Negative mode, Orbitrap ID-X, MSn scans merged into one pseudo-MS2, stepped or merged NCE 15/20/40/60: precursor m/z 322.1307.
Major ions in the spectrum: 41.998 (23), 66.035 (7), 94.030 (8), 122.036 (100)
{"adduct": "[M-H]-", "candidate_formulas": "C13H22FNO7 (-0.2 ppm), C17H17N5O2 (-0.8 ppm), C9H19ClFN9O (-1.7 ppm), C12H18ClN9 (+1.9 ppm), C14H23F2NO3S (+4.0 ppm); 17 CHNOPSFCl formulas within 5 ppm", "formula": "C17H17N5O2", "precursor_ion": "C17H16N5O2-", "fragments": "122.036 C5H4N3O-, 94.030 C5H4NO-, 66.035 C4H4N-, 41.998 CNO-", "smiles": "Cc1cn[nH]c1NC(=O)Nc1ccc(Cn2ccccc2=O)cc1"}
